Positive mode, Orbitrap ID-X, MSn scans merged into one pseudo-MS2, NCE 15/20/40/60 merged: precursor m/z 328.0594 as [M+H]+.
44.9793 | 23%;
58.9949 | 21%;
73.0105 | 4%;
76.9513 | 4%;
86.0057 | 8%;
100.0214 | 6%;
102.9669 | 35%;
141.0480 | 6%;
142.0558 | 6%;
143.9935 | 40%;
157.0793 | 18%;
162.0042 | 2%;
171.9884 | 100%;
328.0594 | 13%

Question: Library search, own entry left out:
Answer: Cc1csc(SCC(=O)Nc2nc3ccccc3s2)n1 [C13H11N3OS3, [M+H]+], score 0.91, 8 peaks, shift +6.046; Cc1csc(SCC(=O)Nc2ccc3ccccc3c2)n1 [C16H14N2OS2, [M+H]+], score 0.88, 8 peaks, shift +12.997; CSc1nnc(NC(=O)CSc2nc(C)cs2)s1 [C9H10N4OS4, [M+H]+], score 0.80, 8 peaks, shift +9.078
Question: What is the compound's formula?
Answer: C13H17N3OS3
Question: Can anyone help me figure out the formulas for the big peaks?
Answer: 171.9884 C6H6NOS2+; 157.0793 C7H13N2S+; 143.9935 C5H6NS2+; 58.9949 C2H3S+; 44.9793 CHS+
Question: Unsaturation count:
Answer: 7
Question: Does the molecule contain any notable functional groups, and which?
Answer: amide; thioether; thiazole
Question: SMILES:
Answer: Cc1csc(SCC(=O)Nc2nc(C(C)(C)C)cs2)n1
